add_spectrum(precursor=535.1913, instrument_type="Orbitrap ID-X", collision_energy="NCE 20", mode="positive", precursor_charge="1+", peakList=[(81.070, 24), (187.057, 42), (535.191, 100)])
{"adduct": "[M+H]+", "neutral_mass": "534.1827", "candidate_formulas": "C18H31Cl2F3N8O3 (-1.5 ppm), C27H24F2N6O4 (+2.5 ppm), C24H37Cl2FN4S2 (+3.7 ppm), C18H33ClF6N4O3S (-4.8 ppm); 259 CHNOPSFCl formulas within 5 ppm", "formula": "C27H24F2N6O4", "smiles": "COc1cnccc1Nc1nc(-c2nn(Cc3c(F)cc(OCCO)cc3F)c3ccccc23)ncc1OC"}
